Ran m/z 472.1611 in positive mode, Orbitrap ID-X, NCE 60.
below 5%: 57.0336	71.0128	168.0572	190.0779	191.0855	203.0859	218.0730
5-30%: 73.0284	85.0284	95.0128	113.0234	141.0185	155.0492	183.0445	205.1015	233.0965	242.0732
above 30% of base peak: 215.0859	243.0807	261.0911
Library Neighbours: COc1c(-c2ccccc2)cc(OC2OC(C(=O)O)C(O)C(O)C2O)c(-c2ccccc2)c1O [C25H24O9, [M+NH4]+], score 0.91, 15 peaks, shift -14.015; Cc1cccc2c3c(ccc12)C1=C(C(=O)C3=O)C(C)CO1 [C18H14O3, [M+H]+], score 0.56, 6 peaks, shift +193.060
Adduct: [M+NH4]+
Neutral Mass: 454.1264
Candidate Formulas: C13H18F4N10O2S (+0.4 ppm), C24H22O9 (+2.0 ppm), C20H21F3N4O3S (-3.0 ppm), C15H28ClFO12 (+4.3 ppm); 162 CHNOPSFCl formulas within 5 ppm
Formula: C24H22O9
Class: Benzene and substituted derivatives / Terphenyls
Name: Echoside C
Smiles: O=C(O)C1OC(Oc2c(-c3ccccc3)cc(O)c(-c3ccccc3)c2O)C(O)C(O)C1O
